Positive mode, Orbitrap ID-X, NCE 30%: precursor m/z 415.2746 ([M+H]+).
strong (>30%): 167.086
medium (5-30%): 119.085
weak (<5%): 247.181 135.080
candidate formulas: C28H34N2O (+0.5 ppm), C22H39ClF4 (-0.8 ppm), C18H35FN8S (-3.9 ppm); 27 CHNOPSFCl formulas within 5 ppm
formula: C28H34N2O
class: Benzene and substituted derivatives / Diphenylmethanes
smiles: c1ccc(CCCN2CCN(CCOC(c3ccccc3)c3ccccc3)CC2)cc1
